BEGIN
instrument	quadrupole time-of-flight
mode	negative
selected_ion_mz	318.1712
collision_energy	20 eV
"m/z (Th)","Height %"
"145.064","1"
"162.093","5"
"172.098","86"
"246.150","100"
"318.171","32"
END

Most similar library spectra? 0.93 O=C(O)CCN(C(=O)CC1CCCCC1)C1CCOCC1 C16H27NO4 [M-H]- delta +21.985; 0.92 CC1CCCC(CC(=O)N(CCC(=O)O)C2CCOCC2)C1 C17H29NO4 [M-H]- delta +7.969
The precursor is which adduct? [M-H]-
Which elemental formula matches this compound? C18H25NO4
Product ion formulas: 246.150 C15H20NO2-, 172.098 C8H14NO3-, 162.093 C10H12NO-
Chemical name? 3-[3-(2-methylphenyl)-N-[(oxolan-2-yl)methyl]propanamido]propanoic acid
Write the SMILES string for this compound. c1(C)ccccc1CCC(=O)N(CCC(=O)O)CC1CCCO1
